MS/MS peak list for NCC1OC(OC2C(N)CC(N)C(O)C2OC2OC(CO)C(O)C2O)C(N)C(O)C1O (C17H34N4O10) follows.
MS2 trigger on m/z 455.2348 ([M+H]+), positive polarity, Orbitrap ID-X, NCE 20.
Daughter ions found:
114.0546 2
143.0809 3
161.0919 44
163.1076 100
277.1394 3
293.1344 4
295.1499 45
323.1920 6
455.2336 7
